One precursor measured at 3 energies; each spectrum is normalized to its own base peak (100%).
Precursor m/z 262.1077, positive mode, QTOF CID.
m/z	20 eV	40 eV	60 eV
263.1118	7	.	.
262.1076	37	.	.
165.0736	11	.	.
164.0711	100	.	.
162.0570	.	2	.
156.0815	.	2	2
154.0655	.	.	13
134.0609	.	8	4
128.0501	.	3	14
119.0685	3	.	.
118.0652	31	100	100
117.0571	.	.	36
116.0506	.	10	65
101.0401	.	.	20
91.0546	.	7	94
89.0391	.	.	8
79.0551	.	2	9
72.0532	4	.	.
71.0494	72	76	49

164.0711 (C9H10NO2+) dominates at low energy and 118.0652 (C8H8N+) at high energy.
- How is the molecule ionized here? [M+H]+
- Which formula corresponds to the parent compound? C14H15NO4
- Give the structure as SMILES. O=C(O)C1CN(C(=O)C2CCCO2)c2ccccc21
